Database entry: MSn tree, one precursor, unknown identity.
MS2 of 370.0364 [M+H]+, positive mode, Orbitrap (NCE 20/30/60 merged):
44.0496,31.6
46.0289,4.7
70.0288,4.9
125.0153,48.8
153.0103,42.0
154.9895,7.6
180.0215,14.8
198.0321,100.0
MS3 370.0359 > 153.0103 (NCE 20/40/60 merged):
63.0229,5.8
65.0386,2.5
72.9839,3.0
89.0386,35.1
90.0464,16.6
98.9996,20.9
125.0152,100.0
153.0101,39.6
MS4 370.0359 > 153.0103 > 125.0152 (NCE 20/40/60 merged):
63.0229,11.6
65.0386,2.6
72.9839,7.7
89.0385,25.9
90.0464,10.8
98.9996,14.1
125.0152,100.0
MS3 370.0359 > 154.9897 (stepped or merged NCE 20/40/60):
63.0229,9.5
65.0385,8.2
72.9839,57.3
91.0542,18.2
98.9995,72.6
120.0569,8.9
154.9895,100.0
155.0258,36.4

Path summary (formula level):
C15H14Cl2N3O4+ -(C7H8ClN3O3)-> C8H6ClO+ -(CO)-> C7H6Cl+
C15H14Cl2N3O4+ -(C8H10ClN3O2)-> C7H4ClO2+
Proposed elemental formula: C15H13Cl2N3O4
Structure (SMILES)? NCCOc1ccc(Cl)cc1C(=O)Nc1ccc([N+](=O)[O-])cc1Cl
Library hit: 2-(2-aminoethoxy)-5-chloro-N-(2-chloro-4-nitrophenyl)benzamide
